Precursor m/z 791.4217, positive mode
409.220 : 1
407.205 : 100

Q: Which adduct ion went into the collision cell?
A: [2M+Na]+
Q: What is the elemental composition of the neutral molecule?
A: C21H28N4O3
Q: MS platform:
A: Bruker timsTOF Pro 2
Q: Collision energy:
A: 20 eV
Q: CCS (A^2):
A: 283.7
